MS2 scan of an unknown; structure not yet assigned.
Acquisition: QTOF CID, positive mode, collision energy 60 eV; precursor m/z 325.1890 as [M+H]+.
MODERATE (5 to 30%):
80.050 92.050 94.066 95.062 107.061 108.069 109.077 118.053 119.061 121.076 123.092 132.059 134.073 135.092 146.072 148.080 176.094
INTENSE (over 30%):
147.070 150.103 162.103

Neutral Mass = 324.1811
Precursor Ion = C16H21N8+
Fragments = 176.094 C8H10N5+; 162.103 C9H12N3+; 150.103 C8H12N3+; 146.072 C8H8N3+; 134.073 C7H8N3+; 119.061 C7H7N2+; 118.053 C7H6N2+; 107.061 C6H7N2+
Formula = C16H20N8
Rdbe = 11
Groups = pyrazole, pyrimidine
Smiles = Cc1nc(N2CCc3ncnc(N(C)C)c3C2)c2cnn(C)c2n1
Name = 6-{1,6-dimethyl-1H-pyrazolo[3,4-d]pyrimidin-4-yl}-N,N-dimethyl-5H,6H,7H,8H-pyrido[4,3-d]pyrimidin-4-amine
